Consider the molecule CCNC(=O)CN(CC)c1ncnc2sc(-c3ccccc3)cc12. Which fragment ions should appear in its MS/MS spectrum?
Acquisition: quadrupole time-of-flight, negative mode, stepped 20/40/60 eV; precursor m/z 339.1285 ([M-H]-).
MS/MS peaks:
268.0920	100
239.0525	25
184.0216	7
Ion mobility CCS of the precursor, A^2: 180.9
